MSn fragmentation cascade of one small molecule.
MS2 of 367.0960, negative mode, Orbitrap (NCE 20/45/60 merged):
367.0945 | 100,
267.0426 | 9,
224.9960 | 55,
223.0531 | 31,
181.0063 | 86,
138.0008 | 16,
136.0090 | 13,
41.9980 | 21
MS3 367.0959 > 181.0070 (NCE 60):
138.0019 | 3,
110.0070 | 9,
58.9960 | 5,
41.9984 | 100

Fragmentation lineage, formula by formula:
C16H19N2O6S- -(C9H14O4)-> C7H5N2O2S-
Q: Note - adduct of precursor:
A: [M-H]-
Q: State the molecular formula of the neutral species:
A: C16H20N2O6S
Q: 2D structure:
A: Cc1c(C(=O)O)sc2[nH]c(=O)n(C(C)(C)C(=O)OC(C)(C)C)c(=O)c12
